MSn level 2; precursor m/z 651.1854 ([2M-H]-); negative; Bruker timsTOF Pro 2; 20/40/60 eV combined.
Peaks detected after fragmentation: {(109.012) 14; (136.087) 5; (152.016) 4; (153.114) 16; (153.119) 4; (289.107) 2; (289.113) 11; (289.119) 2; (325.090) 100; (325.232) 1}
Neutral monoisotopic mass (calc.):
326.0968
What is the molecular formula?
C14H19ClN4OS
Deduce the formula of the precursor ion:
C28H37Cl2N8O2S2-
For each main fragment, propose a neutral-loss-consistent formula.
153.114 C7H13N4-, 152.016 C7H6NOS-, 136.087 C7H10N3-, 109.012 C6H5S-
SMILES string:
Cc1nnc(C(NC(=O)CCc2ccc(Cl)s2)C(C)C)[nH]1
